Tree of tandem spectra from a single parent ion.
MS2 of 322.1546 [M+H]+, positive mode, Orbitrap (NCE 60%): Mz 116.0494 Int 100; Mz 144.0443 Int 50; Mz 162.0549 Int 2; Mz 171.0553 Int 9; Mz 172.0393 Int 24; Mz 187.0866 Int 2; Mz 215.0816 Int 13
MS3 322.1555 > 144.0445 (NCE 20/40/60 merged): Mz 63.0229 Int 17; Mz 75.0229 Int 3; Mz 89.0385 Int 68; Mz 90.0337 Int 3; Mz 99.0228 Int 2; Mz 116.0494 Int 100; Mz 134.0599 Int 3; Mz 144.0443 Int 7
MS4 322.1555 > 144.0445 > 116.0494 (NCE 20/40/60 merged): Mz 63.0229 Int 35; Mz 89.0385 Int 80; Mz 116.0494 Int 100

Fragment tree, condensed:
C19H20N3O2+ -(C10H14N2O)-> C9H6NO+ -(CO)-> C8H6N+
Q: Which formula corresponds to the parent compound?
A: C19H19N3O2
Q: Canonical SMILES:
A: c12ccccc1c(C(=O)NCCN(C)c1ccccc1)cc(=O)[nH]2
